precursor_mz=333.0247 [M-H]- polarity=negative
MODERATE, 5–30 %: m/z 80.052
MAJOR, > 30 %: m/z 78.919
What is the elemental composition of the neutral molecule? C15H15BrN2O2
Product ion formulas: 80.052 C5H6N-; 78.919 Br-
Diagnostic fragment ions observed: 78.919 = bromide
Suggested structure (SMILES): c1ccc(C)c(Br)c1CNC(=O)c1ccn(C)c(=O)c1
Which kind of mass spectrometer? Bruker timsTOF Pro 2
Collision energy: 60 eV
Collision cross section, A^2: 175.0
